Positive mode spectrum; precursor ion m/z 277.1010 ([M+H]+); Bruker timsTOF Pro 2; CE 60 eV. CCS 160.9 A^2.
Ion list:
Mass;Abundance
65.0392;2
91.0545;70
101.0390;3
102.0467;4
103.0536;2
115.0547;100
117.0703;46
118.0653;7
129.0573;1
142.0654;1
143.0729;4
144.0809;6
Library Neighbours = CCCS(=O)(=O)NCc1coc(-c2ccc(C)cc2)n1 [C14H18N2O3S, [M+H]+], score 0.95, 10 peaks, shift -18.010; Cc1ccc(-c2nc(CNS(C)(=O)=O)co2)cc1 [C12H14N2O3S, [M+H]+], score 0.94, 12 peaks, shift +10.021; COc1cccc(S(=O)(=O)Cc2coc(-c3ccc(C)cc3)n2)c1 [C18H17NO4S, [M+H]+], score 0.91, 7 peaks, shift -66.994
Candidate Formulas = C14H16N2O2S (+1.7 ppm), C13H18ClFO3 (+3.2 ppm), C8H19Cl2FN4O (+6.3 ppm); 36 CHNOPSFCl formulas within 10 ppm
Formula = C14H16N2O2S
Groups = amide, thioether, benzene ring
Smiles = CNC(=O)CSCc1coc(-c2ccc(C)cc2)n1
